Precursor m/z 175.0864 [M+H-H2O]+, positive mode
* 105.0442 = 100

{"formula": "C10H12N2O2", "precursor_ion": "C10H11N2O+", "groups": "carboxylic acid; pyridine", "smiles": "Nc1nc2c(cc1C(=O)O)CCCC2", "name": "2-amino-5,6,7,8-tetrahydroquinoline-3-carboxylic acid", "instrument": "Orbitrap ID-X", "collision_energy": "60% (normalized)"}
